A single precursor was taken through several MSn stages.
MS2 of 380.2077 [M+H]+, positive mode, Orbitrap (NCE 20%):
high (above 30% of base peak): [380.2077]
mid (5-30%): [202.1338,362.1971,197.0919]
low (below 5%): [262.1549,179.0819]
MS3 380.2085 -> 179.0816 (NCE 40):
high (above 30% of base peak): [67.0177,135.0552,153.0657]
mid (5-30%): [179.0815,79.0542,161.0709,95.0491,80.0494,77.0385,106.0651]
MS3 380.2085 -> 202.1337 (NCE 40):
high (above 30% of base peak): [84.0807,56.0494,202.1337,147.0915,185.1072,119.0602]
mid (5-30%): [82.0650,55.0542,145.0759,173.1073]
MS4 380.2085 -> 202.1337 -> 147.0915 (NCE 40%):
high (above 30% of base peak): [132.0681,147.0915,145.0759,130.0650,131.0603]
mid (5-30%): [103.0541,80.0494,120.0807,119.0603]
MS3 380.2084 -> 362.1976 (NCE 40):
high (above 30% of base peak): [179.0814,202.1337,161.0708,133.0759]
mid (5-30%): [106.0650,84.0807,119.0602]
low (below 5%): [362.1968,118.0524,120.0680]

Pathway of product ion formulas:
C21H26N5O2+ -(C12H15N3)-> C9H11N2O2+
C21H26N5O2+ -(C9H10N2O2)-> C12H16N3+ -(C3H5N)-> C9H11N2+
C21H26N5O2+ -(H2O)-> C21H24N5O+
{"formula": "C21H25N5O2", "smiles": "CC1Cc2c(C(=O)N3CCC(c4c[nH]c5ncccc45)CC3)n[nH]c2C(C)O1"}
